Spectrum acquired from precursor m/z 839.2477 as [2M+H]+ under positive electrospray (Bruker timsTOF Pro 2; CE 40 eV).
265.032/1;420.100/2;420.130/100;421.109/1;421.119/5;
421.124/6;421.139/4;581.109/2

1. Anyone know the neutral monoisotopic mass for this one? 419.1205
2. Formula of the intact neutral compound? C19H16F3N5O3
